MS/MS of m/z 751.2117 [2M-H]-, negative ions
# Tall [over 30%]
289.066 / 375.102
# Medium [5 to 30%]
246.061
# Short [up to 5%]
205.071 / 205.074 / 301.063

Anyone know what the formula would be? C18H20N2O5S. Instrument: Bruker timsTOF Pro 2. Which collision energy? 60 eV. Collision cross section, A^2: 256.4.
